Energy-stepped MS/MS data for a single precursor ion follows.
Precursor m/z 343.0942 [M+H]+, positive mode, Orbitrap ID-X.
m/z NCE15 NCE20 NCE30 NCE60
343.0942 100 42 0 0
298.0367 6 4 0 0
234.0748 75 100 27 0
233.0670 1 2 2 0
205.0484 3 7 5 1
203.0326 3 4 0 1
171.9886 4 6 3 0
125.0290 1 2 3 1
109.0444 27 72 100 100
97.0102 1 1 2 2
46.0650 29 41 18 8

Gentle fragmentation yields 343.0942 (C15H20FN2O2S2+) as the main ion, while stronger fragmentation makes 109.0444 (C7H6F+) the main ion.
- Annotated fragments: 109.0444 C7H6F+; 46.0650 C2H8N+
- Suggest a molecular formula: C15H19FN2O2S2
- Which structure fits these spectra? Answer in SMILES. CN(C)C(CNS(=O)(=O)Cc1ccc(F)cc1)c1ccsc1
